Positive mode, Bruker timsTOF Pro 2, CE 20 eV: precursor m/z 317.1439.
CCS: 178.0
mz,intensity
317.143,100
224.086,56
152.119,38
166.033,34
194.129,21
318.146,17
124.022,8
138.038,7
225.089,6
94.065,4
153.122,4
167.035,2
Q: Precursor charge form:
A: [M+H]+
Q: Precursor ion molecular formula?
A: C16H21N4OS+
Q: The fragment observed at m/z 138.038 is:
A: C7H8NS+
Q: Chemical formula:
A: C16H20N4OS
Q: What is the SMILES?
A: n1ccccc1CSCC(=O)Nc1c2c(nn1C)CCCC2
Q: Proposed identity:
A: N-(2-methyl-4,5,6,7-tetrahydro-2H-indazol-3-yl)-2-{[(pyridin-2-yl)methyl]sulfanyl}acetamide
